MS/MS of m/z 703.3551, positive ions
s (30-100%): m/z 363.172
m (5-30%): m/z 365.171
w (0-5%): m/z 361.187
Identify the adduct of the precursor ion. [2M+Na]+. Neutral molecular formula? C17H28N2O3S. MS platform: Bruker timsTOF Pro 2. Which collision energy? 60 eV. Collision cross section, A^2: 252.9.
